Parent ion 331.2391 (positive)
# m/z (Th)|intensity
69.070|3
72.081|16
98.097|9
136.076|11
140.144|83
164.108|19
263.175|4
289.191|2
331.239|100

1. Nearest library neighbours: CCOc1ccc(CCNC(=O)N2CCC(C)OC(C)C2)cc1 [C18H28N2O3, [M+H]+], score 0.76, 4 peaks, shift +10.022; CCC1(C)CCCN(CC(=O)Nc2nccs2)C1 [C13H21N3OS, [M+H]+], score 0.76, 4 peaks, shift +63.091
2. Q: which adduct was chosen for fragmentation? [M+H]+
3. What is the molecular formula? C20H30N2O2
4. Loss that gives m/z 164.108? C10H17NO
5. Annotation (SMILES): COc1ccc2c(c1)CCCN2C(=O)CN(C(C)C)C1CCCC1
6. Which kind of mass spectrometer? Bruker timsTOF Pro 2
7. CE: 20/40/60 eV combined
8. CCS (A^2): 183.2
